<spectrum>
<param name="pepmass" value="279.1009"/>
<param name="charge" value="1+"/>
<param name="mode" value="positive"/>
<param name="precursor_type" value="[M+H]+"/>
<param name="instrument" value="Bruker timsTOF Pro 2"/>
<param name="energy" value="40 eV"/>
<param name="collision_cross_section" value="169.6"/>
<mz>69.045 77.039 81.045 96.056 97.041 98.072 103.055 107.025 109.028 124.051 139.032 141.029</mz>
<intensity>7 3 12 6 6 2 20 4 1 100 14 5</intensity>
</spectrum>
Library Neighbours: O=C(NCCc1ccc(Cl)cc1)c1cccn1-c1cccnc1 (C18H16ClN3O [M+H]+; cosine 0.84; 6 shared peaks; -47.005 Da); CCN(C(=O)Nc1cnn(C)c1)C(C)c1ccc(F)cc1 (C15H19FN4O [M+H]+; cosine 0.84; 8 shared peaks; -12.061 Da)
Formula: C13H15ClN4O
Fragments: 139.032 C8H8Cl+; 124.051 C5H6N3O+; 103.055 C8H7+
Rdbe: 8
Groups: urea, benzene ring, pyrazole, aryl chloride
Smiles: c1ccc(C(C)NC(=O)Nc2cnn(C)c2)cc1Cl
